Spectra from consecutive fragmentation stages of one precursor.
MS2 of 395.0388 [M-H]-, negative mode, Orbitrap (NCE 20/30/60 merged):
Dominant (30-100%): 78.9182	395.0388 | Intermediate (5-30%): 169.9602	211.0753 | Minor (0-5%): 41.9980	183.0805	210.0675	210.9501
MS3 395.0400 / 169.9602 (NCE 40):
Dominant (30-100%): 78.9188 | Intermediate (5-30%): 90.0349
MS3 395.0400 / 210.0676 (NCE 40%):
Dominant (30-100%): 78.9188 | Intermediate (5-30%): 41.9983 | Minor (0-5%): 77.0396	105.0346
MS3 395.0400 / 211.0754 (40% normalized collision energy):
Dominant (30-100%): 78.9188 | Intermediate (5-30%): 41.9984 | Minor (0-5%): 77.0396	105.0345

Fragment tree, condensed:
C20H16BrN2O2-, minus C14H11NO2 gives C6H5BrN-
C20H16BrN2O2-, minus C6H6BrN2 gives C14H10O2-
C20H16BrN2O2-, minus C6H5BrN2 gives C14H11O2-
{"formula": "C20H17BrN2O2", "smiles": "O=C(NNc1ccccc1Br)C(O)(c1ccccc1)c1ccccc1"}
